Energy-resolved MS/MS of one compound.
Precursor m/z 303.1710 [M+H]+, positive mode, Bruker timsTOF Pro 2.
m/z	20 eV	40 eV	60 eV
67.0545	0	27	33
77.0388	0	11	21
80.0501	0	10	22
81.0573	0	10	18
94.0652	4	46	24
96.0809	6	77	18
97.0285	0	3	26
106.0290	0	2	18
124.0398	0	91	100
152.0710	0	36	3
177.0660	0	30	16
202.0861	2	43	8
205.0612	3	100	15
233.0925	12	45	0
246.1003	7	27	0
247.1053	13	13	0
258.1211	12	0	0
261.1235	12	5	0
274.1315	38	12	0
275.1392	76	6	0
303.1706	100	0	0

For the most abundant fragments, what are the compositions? 275.1392 C15H19N2O3+, 274.1315 C15H18N2O3+, 261.1235 C14H17N2O3+, 246.1003 C13H14N2O3+, 233.0925 C12H13N2O3+, 202.0861 C12H12NO2+, 152.0710 C8H10NO2+, 106.0290 C6H4NO+. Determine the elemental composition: C17H22N2O3. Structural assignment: CCOc1ccc(NC(=O)C2(C#N)CCCC2)cc1OCC.
